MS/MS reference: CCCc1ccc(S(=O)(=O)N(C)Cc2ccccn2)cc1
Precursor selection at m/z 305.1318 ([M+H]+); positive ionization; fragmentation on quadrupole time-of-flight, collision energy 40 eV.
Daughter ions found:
93.0581 100 C6H7N+
92.0507 99 C6H6N+
121.0770 65 C7H9N2+
91.0552 63 C7H7+
119.0863 38 C9H11+
94.0655 25 C6H8N+
147.0933 12
117.0707 9 C9H9+
167.0740 9
148.1129 8
210.1279 4
181.0898 3
226.1232 3
185.0387 3
104.0624 2 C8H8+
78.0349 2 C5H4N+
CCS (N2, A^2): 174.2
